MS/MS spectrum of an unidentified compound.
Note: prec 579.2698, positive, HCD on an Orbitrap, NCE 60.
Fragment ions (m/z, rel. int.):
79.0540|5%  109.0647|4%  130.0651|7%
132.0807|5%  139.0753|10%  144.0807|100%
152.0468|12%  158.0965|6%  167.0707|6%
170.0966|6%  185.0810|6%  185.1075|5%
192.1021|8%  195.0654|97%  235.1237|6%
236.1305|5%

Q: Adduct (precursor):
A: [M+H]+
Q: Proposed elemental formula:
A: C32H38N2O8
Q: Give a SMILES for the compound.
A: COC(=O)C1C2CC3c4[nH]c5ccccc5c4CCN3CC2CC(OC(=O)c2cc(OC)c(OC)c(OC)c2)C1OC
Q: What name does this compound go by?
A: Deserpidine
